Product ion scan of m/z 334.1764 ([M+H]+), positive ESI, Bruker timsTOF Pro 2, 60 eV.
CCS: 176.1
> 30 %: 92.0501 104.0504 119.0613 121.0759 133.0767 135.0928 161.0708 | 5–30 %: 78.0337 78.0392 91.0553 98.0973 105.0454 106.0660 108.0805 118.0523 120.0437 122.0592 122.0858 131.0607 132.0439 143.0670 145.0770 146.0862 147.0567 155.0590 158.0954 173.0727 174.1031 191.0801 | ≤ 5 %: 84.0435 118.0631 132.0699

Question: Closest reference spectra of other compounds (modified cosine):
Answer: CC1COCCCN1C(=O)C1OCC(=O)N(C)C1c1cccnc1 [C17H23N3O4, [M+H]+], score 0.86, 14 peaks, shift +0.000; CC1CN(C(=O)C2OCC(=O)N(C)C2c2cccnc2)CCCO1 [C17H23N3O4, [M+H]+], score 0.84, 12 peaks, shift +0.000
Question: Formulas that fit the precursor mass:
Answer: C17H23N3O4 (+0.8 ppm), C15H25F2N3OS (+1.5 ppm), C16H28ClNO4 (-4.7 ppm), C8H22F3N9S (+6.1 ppm); 32 CHNOPSFCl formulas within 10 ppm
Question: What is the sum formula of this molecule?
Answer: C17H23N3O4
Question: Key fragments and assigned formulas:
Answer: 133.0767 C8H9N2+; 121.0759 C7H9N2+; 92.0501 C6H6N+
Question: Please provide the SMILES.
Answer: CN(CC1CC(O)C1)C(=O)C1OCC(=O)N(C)C1c1cccnc1
Question: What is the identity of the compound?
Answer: (2RS,3SR)-N,4-dimethyl-5-oxo-3-(pyridin-3-yl)-N-{[(1s,3s)-3-hydroxycyclobutyl]methyl}morpholine-2-carboxamide
